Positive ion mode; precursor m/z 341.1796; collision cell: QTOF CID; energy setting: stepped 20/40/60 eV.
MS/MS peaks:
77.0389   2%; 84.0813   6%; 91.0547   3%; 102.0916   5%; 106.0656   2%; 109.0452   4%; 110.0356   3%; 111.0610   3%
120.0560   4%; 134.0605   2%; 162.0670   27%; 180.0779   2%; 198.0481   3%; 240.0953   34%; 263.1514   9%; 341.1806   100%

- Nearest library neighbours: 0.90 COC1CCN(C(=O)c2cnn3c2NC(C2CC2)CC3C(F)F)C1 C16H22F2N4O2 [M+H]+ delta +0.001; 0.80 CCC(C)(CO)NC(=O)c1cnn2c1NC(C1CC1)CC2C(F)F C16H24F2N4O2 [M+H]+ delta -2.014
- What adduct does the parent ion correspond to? [M+H]+
- Formulas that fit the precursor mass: C19H24N4S (+0.5 ppm), C16H22F2N4O2 (+3.6 ppm), C17H31Cl2FO (-3.7 ppm), C10H24N6O7 (+4.9 ppm), C11H25FN6O3S (+8.9 ppm); 39 CHNOPSFCl formulas within 10 ppm
- Which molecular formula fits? C16H22F2N4O2
- Identify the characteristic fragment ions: 84.0813 = tetrahydropyridinium (piperidine type)
- Candidate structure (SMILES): O=C(c1cnn2c1NC(C1CC1)CC2C(F)F)N1CCCC(O)C1
